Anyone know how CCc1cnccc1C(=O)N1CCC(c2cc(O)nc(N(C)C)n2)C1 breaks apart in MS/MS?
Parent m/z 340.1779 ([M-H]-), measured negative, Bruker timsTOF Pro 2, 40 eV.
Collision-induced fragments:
strong (>30%): 178.0983 [C9H12N3O-] 340.1773 [C18H22N5O2-]
medium (5-30%): 133.0396 [C7H5N2O-] 164.0827 [C8H10N3O-] 190.0991 [C10H12N3O-] 191.0948 [C9H11N4O-] 205.1088 [C10H13N4O-] 207.1259 [C10H15N4O-]
weak (<5%): 135.0566 [C7H7N2O-] 138.0676 [C6H8N3O-] 175.0873 [C10H11N2O-] 176.0841 [C9H10N3O-]
Ion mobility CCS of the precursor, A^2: 199.9
